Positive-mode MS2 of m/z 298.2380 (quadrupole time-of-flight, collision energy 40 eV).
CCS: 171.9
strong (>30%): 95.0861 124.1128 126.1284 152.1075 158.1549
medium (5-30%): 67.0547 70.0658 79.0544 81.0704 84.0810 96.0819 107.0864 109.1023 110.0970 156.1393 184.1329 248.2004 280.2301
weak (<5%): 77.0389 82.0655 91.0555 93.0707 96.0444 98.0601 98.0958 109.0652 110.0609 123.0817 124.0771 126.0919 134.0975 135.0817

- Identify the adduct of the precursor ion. [M+H]+
- Enter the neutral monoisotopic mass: 297.2304
- Interpreted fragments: 158.1549 C9H20NO+; 152.1075 C9H14NO+; 126.1284 C8H16N+; 124.1128 C8H14N+; 109.1023 C8H13+; 95.0861 C7H11+; 70.0658 C4H8N+; 67.0547 C5H7+
- formula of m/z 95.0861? C7H11+
- Which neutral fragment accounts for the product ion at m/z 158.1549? C8H12O2
- From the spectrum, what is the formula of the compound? C17H31NO3
- Which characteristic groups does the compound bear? amide; alcohol; methoxy
- What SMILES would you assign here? COCCC1CCCCN(C(=O)CC2(O)CCCCC2)C1
